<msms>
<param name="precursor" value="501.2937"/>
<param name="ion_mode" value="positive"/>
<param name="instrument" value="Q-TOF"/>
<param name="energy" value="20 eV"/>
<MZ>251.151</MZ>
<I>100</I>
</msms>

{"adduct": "[2M+H]+", "formula": "C12H18N4O2", "fragments": "251.151 C12H19N4O2+", "rdbe": "6"}
